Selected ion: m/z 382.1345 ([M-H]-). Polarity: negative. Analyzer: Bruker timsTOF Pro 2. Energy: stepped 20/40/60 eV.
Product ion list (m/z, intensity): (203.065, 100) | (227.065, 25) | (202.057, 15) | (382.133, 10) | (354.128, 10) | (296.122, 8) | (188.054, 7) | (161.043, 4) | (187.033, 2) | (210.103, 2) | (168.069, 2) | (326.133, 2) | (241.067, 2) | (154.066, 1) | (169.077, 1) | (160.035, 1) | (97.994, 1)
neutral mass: 383.1416
formula: C19H21N5O2S
groups: amide, benzene ring, thiazole
smiles: Cc1ccc(-c2csc(NC(=O)c3cn(CC4(C)COC4)nn3)n2)c(C)c1
